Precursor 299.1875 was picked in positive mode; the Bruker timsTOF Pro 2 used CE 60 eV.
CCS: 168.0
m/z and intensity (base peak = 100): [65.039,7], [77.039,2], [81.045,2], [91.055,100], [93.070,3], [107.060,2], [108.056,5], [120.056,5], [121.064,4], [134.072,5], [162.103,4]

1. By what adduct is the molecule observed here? [M+H]+
2. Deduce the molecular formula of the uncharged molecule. C17H22N4O
3. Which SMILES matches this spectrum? COc1ccccc1CNC1CCCN(c2cccnn2)C1
